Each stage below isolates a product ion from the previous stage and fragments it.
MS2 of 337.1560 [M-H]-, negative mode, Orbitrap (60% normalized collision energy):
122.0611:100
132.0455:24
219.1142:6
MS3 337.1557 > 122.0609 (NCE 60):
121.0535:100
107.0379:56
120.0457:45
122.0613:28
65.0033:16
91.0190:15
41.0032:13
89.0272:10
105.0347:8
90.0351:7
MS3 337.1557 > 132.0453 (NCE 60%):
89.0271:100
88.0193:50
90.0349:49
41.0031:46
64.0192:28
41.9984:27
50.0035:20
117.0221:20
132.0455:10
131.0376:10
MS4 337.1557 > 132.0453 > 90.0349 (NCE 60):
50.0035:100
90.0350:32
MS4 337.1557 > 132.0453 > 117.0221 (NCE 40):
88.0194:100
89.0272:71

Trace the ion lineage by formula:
C20H21N2O3- -(C13H13NO2)-> C7H8NO-
C20H21N2O3- -(C12H15NO2)-> C8H6NO- -(C2H2O)-> C6H4N-
C20H21N2O3- -(C12H15NO2)-> C8H6NO- -(CH3)-> C7H3NO-
- What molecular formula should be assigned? C20H22N2O3
- Annotation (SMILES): Cc1ccc(NC(=O)C2CCCN2C(=O)Cc2ccccc2)c(O)c1
